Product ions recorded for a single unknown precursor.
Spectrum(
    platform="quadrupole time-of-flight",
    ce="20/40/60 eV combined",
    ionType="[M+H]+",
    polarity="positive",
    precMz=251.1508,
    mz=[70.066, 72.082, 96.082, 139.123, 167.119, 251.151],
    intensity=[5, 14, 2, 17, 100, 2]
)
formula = C12H18N4O2
smiles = C=CCN1CCC(N(C)Cc2nnc(C)o2)C1=O
